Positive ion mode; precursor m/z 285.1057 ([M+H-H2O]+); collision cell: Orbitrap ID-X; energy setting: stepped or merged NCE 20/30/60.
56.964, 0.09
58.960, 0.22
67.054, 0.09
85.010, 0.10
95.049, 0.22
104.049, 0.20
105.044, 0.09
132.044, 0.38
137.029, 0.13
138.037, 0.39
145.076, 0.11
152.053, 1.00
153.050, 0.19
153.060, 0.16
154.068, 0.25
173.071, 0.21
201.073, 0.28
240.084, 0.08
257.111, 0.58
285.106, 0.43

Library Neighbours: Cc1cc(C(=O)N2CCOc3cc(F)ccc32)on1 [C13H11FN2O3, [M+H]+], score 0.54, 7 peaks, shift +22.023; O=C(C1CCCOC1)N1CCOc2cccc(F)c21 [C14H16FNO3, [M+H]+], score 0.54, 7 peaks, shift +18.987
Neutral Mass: 302.1089
Candidate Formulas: C16H18N2O2S (+0.3 ppm), C15H20ClFO3 (+1.6 ppm), C9H18N8S2 (-2.0 ppm), C14H20FO4P (+2.2 ppm), C11H19ClN6S (+3.1 ppm); 22 CHNOPSFCl formulas within 5 ppm
Formula: C16H18N2O2S
Fragments: 257.111 C15H17N2S+; 152.053 C8H10NS+; 138.037 C7H8NS+
Smiles: CCc1ccc(C(C)=NNC(=O)C(O)c2ccccc2)s1
